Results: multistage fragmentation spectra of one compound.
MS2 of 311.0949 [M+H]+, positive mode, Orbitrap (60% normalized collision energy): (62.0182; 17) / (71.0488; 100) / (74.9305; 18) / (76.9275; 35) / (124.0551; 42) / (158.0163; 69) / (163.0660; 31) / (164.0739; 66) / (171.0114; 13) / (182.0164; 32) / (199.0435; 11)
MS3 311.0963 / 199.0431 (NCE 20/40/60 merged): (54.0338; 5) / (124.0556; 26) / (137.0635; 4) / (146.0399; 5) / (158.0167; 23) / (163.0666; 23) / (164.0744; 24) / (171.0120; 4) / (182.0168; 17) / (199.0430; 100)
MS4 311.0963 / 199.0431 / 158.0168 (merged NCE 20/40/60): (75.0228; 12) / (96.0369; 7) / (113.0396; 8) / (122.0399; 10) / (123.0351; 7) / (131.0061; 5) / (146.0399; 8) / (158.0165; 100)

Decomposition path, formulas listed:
C15H17ClFN2O2+, minus C6H8O2 gives C9H9ClFN2+, minus C2H3N gives C7H6ClFN+
1. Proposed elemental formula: C15H16ClFN2O2
2. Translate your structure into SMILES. Fc1cccc(Cl)c1CCc1noc(CC2CCCO2)n1
